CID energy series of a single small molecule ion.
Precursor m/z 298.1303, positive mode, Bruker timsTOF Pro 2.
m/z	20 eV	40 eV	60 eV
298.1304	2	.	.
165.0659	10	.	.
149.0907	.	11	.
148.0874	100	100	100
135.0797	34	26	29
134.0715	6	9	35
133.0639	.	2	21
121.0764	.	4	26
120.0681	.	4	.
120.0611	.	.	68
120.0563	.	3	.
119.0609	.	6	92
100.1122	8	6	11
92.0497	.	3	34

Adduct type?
[M+H]+
Label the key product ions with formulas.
148.0874 C8H10N3+; 134.0715 C7H8N3+; 121.0764 C7H9N2+; 119.0609 C7H7N2+; 92.0497 C6H6N+
Give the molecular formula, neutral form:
C15H15N5O2
Connectivity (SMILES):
Cc1ccoc1-c1nnc(CN2CCc3cncnc3C2)o1
